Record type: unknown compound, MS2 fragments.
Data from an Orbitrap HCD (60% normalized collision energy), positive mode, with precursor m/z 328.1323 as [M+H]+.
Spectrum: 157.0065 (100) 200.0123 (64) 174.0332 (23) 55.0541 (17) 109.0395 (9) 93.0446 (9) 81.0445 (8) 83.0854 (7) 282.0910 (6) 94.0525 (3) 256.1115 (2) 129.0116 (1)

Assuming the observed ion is [M+H]+, M is 328.1323 - 1.0073 = 327.1250 Da.
Candidates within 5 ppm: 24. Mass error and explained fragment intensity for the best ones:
C13H23ClFNO5 +0.4 ppm, 88%
C14H21N3O4S -0.8 ppm, 100%
C12H23FNO6P +1.0 ppm, 88%
Flag: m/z 93.0446 has no C13H23ClFNO5-derived formula; C14H21N3O4S gives C5H5N2+.
With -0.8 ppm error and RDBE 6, C14H21N3O4S fits the fragments better than the alternatives.
So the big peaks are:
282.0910 C12H16N3O3S+, loss of ethanol (C2H6O)
200.0123 C6H6N3O3S+, loss of C8H16O
174.0332 C5H8N3O2S+, loss of C9H14O2
157.0065 C5H5N2O2S+, loss of C9H17NO2
94.0525 C5H6N2+, loss of C9H16NO4S
93.0446 C5H5N2+, loss of C9H17NO4S
83.0854 C6H11+, loss of C8H11N3O4S
55.0541 C4H7+, loss of C10H15N3O4S
Substructures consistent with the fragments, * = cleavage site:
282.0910 *C(=O)NS(=O)(=O)c1cnccc1NC1CCCCC1
200.0123 *Nc1ccncc1S(=O)(=O)NC(*)=O
174.0332 *Nc1ccncc1S(=O)(=O)N*
94.0525 *Nc1ccncc1*
Match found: C14H21N3O4S / CCOC(=O)NS(=O)(=O)c1cnccc1NC1CCCCC1
